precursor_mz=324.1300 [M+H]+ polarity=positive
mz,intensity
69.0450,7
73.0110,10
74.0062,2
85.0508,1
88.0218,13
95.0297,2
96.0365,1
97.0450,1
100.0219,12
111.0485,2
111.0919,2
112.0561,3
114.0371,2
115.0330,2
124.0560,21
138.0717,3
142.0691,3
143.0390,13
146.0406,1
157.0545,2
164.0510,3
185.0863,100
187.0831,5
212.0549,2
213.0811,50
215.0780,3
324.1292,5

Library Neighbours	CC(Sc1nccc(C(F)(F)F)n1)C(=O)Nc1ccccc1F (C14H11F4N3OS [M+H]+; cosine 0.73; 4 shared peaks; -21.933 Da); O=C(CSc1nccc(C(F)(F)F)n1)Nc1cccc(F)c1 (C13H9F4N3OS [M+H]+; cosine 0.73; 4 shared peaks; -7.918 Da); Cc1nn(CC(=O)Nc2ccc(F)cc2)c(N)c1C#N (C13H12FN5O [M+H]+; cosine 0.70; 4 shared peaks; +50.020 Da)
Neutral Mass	323.1216
Formula	C14H18FN5OS
Smiles	N(C(=O)C(C)SCc1nnnn1CCC)c1cccc(F)c1
Instrument	Bruker timsTOF Pro 2
Collision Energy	20/40/60 eV combined
Ccs	176.5
